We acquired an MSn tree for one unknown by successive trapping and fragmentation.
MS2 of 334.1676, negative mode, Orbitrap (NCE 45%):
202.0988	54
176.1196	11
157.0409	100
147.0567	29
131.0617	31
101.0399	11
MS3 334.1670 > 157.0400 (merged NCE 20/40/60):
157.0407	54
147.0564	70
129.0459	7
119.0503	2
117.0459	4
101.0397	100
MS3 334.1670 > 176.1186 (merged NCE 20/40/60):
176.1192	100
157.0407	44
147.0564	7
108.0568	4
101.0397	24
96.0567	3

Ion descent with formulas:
C19H20N5O- -(C10H15N3)-> C9H5N2O-
C19H20N5O- -(C9H6N2O)-> C10H14N3-
Which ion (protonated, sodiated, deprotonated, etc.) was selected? [M-H]-. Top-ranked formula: C19H21N5O. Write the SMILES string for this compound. O=C(Cc1[nH]nc2ccccc12)Nc1cc(C2CC3CCC2C3)[nH]n1.
